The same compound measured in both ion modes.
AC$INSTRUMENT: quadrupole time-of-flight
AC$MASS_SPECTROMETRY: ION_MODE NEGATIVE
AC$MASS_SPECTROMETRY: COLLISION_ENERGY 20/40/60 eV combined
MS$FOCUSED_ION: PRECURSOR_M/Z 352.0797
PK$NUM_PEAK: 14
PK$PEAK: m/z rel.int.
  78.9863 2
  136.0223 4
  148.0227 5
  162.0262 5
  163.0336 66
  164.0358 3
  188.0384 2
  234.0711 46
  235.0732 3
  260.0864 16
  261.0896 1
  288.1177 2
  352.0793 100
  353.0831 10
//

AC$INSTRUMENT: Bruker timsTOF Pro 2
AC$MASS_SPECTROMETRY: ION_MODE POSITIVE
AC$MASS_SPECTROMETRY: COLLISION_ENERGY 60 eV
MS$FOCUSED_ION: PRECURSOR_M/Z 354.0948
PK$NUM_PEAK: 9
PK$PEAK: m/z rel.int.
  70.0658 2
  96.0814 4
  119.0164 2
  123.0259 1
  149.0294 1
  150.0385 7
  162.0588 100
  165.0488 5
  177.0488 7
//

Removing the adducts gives 353.0870 from 352.0797 as [M-H]-, 353.0875 from 354.0948 as [M+H]+.
Formula	C15H19N3O3S2
Fragments	from the [M+H]+ precursor, 177.0488 C9H9N2S+, 165.0488 C8H9N2S+, 162.0588 C6H12NO2S+, 150.0385 C8H8NS+, 96.0814 C6H10N+
Smiles	c1c(C)ccc2nc(NC(=O)CN(C)C3CCS(=O)(=O)C3)sc12
